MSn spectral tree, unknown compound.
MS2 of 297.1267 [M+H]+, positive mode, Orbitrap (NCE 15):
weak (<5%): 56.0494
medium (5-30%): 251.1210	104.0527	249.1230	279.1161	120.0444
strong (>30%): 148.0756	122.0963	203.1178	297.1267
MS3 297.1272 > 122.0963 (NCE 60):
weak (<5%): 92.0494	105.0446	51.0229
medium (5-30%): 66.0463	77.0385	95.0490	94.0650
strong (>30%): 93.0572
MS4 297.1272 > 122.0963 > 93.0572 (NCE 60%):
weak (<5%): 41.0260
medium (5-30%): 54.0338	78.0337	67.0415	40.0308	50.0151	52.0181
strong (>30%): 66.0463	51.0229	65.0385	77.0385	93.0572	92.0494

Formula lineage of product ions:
C14H21N2O3S+ -(C6H9NO3S)-> C8H12N+ -(C2H5)-> C6H7N+
formula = C14H20N2O3S
smiles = c1ccccc1N(CC)C(=O)NC(CCSC)C(=O)O
